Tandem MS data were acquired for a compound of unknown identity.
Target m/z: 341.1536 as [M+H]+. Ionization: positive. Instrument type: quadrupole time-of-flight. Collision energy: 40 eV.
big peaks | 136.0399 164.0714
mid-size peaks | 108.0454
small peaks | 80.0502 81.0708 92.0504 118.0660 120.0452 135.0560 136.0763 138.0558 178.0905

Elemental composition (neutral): C16H24N2O4S. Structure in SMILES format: CCOc1nc(C)ccc1C(=O)NC1CCCCC1S(C)(=O)=O.
